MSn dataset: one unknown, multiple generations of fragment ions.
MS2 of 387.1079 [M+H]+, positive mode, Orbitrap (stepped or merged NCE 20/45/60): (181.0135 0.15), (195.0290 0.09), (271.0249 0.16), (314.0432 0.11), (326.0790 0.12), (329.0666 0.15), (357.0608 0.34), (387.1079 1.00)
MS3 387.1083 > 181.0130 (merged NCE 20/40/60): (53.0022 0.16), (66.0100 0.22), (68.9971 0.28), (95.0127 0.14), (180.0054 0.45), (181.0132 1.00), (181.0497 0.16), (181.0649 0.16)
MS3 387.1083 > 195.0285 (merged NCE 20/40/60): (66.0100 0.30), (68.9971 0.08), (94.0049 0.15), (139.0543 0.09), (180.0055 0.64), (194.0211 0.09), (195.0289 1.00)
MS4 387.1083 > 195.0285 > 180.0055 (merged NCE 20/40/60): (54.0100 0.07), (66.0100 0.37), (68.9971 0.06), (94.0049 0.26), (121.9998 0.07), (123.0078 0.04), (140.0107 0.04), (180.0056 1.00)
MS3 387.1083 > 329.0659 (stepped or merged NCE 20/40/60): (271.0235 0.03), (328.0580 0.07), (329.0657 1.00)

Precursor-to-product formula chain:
C20H19O8+ -(C3H6O)-> C17H13O7+
What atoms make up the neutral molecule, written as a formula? C20H18O8. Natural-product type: Shikimates and Phenylpropanoids / Isoflavonoids. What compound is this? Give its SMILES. COc1c2c(cc3occ(-c4cc(OC)c(OC)c(OC)c4)c(=O)c13)OCO2. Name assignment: Irisflorentin. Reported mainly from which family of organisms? Iridaceae.
